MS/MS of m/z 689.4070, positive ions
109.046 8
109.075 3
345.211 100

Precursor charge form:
[2M+H]+
Proposed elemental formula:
C19H25FN4O
Write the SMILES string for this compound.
C1CN(C(=O)Cc2c(C)n[nH]c2C)C(C)CN1Cc1ccc(F)cc1
MS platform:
Bruker timsTOF Pro 2
Energy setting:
40 eV
Collision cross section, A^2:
286.7
